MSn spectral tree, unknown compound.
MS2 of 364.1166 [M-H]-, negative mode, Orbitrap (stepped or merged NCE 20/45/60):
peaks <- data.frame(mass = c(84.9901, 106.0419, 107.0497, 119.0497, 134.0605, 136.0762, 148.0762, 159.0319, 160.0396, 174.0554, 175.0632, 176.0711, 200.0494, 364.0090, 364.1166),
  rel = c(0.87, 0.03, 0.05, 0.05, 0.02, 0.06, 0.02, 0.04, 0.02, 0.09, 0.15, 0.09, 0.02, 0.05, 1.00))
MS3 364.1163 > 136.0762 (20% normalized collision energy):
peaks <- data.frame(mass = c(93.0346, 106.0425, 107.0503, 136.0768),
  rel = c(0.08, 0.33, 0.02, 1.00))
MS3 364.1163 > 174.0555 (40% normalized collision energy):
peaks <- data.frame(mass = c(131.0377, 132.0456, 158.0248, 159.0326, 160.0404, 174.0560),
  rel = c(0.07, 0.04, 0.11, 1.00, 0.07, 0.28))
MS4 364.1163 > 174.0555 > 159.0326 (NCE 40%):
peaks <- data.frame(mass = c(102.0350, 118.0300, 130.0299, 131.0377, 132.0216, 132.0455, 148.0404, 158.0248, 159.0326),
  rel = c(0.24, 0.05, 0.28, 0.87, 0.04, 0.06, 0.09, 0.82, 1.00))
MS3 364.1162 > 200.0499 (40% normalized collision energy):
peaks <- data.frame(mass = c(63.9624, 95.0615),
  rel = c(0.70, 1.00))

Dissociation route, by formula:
C19H17F3NO3- -(C11H7F3O2)-> C8H10NO-
C19H17F3NO3- -(C9H9F3O)-> C10H8NO2- -(CH3)-> C9H5NO2-
formula	C19H18F3NO3
smiles	c1ccc(OC(F)(F)F)c(C2CC2C(=O)N(C)Cc2cccc(O)c2)c1
